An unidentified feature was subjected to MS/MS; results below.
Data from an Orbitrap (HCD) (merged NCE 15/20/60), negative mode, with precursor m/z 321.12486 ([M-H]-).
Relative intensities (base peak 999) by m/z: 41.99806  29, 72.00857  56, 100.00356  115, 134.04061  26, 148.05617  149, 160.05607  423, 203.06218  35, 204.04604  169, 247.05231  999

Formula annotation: C16H19FN2O4. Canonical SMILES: C(c1c[nH]c2ccc(F)cc12)C(NC(=O)OC(C)(C)C)C(=O)O.
